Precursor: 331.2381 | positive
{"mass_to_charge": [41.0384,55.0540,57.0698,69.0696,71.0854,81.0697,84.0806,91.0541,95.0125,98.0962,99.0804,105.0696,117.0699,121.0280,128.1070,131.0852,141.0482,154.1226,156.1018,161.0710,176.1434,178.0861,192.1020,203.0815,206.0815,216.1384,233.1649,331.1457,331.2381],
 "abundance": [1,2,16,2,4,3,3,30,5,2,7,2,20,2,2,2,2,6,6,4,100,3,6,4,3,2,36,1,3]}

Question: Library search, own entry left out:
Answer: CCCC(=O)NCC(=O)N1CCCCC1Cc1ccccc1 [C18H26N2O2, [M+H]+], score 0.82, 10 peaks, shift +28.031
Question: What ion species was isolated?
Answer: [M+H]+
Question: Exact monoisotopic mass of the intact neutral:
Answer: 330.2307
Question: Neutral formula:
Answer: C20H30N2O2
Question: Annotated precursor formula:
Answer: C20H31N2O2+
Question: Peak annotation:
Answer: 233.1649 C14H21N2O+, 192.1020 C11H14NO2+, 176.1434 C12H18N+, 156.1018 C8H14NO2+, 117.0699 C9H9+, 99.0804 C6H11O+, 91.0541 C7H7+, 57.0698 C4H9+
Question: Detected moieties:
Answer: amide; benzene ring; pyrrolidine
Question: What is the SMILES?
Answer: CC(C)(C)CC(=O)NCC(=O)N1CCCC1CCc1ccccc1
Question: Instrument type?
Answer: Orbitrap ID-X
Question: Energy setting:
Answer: merged NCE 20/30/60
